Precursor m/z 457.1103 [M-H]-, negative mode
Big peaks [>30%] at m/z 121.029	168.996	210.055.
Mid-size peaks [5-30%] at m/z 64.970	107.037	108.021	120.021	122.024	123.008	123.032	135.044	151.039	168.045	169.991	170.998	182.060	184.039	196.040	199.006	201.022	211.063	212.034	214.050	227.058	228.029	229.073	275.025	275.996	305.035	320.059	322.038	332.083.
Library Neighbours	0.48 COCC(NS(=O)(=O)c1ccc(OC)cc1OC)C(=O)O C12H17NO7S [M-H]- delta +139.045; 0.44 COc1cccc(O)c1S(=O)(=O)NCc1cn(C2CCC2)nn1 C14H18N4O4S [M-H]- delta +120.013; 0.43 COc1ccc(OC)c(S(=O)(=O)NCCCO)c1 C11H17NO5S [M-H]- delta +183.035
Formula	C19H26N2O7S2
Fragments	320.059 C15H14NO5S-, 169.991 C6H4NO3S-, 168.996 C7H5O3S-, 135.044 C8H7O2-, 121.029 C7H5O2-
Smiles	CCN(CC)S(=O)(=O)c1ccc(OC)c(NS(=O)(=O)c2cc(OC)ccc2OC)c1
Instrument	Orbitrap ID-X
Collision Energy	NCE 60
